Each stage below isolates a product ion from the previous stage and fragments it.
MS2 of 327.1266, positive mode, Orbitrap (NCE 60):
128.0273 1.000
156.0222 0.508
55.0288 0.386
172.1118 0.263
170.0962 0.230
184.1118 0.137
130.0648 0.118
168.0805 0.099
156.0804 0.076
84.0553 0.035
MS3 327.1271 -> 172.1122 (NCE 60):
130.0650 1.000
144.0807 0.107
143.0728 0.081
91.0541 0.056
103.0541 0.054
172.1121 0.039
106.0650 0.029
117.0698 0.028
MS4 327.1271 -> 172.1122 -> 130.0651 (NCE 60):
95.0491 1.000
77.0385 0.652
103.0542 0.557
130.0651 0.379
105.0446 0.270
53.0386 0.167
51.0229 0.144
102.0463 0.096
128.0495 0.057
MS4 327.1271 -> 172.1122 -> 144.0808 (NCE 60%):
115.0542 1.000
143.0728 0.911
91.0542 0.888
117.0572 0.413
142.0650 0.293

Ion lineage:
C17H19N4OS+ -(C5H5N3OS)-> C12H14N+ -(C3H6)-> C9H8N+
C17H19N4OS+ -(C5H5N3OS)-> C12H14N+ -(C2H4)-> C10H10N+
Adduct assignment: [M+H]+. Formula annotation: C17H18N4OS. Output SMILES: Cn1cnnc1SCC(=O)n1c2c(c3ccccc31)CCCC2.
